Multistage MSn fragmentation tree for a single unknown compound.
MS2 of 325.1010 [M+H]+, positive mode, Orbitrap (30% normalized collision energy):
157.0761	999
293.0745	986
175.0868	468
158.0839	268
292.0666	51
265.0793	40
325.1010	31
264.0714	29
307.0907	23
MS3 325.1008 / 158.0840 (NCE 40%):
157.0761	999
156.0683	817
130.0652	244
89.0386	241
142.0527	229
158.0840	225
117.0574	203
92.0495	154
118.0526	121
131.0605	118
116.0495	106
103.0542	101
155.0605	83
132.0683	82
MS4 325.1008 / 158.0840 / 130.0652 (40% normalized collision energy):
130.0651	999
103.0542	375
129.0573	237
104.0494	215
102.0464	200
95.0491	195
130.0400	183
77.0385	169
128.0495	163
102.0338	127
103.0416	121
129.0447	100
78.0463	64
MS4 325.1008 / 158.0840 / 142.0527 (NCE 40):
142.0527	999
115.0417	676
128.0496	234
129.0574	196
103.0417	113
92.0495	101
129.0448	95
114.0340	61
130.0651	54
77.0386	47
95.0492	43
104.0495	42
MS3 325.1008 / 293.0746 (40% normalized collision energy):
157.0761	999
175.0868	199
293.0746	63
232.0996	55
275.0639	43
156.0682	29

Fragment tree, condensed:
C18H17N2O2S+, minus C8H7O2S gives C10H10N2+, minus CH2N gives C9H8N+
C18H17N2O2S+, minus C8H7O2S gives C10H10N2+, minus CH4 gives C9H6N2+
C18H17N2O2S+, minus CH4O gives C17H13N2OS+
Question: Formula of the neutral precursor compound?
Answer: C18H16N2O2S
Question: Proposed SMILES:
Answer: c1ccc2nc(CSc3ccccc3C(=O)OC)c(C)nc2c1
Question: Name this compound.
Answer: methyl 2-{[(3-methylquinoxalin-2-yl)methyl]sulfanyl}benzoate
